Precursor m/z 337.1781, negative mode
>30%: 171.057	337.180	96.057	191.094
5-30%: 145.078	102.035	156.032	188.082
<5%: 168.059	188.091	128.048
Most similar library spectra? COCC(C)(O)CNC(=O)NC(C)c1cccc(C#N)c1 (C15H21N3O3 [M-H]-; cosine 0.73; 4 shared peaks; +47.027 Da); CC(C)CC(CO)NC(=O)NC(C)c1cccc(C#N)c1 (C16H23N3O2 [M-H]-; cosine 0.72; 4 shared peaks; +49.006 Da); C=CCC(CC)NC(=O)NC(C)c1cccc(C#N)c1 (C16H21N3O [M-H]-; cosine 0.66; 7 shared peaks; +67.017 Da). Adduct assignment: [M-H]-. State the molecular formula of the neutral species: C18H22N6O. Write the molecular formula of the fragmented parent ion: C18H21N6O-. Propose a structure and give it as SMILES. CCc1nc2n(n1)CCCC2NC(=O)NC(C)c1cccc(C#N)c1. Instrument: Bruker timsTOF Pro 2. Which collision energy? 20 eV. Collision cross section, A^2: 191.4.
